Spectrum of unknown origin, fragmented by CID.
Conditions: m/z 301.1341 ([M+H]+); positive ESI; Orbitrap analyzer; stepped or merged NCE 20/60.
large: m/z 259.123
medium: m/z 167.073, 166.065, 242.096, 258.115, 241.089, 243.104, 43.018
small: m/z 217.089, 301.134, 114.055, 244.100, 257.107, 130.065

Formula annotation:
C20H16N2O
What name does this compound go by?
GeA-69
Structure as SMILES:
CC(=O)Nc1ccccc1-c1cccc2c1[nH]c1ccccc12
